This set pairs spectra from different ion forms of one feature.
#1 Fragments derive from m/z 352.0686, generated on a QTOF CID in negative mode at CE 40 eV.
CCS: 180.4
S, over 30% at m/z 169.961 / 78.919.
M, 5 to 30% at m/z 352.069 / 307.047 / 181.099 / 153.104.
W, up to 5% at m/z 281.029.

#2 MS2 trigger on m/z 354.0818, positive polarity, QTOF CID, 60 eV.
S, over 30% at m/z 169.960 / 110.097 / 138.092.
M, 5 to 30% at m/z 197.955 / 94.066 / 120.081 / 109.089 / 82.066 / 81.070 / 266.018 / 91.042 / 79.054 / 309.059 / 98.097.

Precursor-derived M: 353.0759 from 352.0686 as [M-H]-; 353.0745 from 354.0818 as [M+H]+.
Q: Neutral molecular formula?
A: C15H20BrN3O2
Q: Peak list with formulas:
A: from the [M-H]- precursor, 307.047 C14H16BrN2O-; 181.099 C9H13N2O2-; 169.961 C6H5BrN-; 153.104 C8H13N2O-; 78.919 Br-
Q: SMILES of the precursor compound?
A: CC(C(N)=O)N1CCC(C(=O)Nc2ccc(Br)cc2)CC1
